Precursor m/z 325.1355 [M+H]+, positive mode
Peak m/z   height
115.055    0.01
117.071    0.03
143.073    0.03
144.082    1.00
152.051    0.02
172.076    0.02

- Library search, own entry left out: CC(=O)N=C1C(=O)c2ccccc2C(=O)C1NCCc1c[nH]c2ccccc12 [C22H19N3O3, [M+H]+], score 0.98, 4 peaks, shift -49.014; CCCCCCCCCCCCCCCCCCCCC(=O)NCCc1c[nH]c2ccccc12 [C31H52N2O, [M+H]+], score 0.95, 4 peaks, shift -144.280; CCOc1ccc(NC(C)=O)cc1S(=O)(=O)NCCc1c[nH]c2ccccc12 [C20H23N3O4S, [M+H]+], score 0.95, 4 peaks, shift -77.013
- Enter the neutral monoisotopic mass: 324.1274
- Formula: C19H17FN2O2
- Moieties: amide; benzene ring; indole; aryl fluoride
- Suggested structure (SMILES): Cc1cccc2[nH]cc(CC(=O)N3CCOc4ccc(F)cc43)c12
- Instrument: Bruker timsTOF Pro 2
- Which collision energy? 40 eV
- Collision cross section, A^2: 173.3
